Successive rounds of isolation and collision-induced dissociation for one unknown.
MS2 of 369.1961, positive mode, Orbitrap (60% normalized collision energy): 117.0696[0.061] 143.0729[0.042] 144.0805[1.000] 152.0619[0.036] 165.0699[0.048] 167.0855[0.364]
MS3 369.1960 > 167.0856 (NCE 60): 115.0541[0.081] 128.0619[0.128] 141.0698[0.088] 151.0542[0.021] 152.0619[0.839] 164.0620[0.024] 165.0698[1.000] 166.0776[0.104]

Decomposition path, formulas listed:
C25H25N2O+ -(C12H14N2O)-> C13H11+
Which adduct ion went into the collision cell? [M+H]+
What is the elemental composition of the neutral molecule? C25H24N2O
What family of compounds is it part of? Diphenylmethanes
Identify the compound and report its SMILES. O=C(CC(c1ccccc1)c1ccccc1)NCCc1c[nH]c2ccccc12
